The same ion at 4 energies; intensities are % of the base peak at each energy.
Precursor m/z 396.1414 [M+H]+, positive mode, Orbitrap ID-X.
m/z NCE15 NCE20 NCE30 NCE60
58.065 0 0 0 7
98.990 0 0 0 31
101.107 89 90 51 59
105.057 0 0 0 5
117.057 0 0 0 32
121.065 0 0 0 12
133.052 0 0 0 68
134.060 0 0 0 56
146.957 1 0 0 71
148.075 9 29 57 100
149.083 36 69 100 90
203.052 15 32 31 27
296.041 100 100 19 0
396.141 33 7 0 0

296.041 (C13H14NO3S2+) is most intense at low collision energy but is overtaken by 148.075 (C9H10NO+) at high collision energy.
1. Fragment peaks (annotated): 296.041 C13H14NO3S2+; 149.083 C9H11NO+; 148.075 C9H10NO+; 146.957 C4H3O2S2+; 134.060 C8H8NO+; 133.052 C8H7NO+; 121.065 C8H9O+; 117.057 C8H7N+
2. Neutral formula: C18H25N3O3S2
3. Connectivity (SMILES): COc1ccc(C(CNS(=O)(=O)c2cccs2)N2CCN(C)CC2)cc1
